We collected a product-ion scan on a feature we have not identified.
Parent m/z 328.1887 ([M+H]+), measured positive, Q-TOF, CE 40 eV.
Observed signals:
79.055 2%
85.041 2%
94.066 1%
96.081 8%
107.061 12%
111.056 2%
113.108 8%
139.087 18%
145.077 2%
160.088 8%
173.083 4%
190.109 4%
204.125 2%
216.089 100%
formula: C16H21N7O
smiles: Cc1cc(C)nc(-n2nccc2NC(=O)N2CC3CCC2CN3)n1
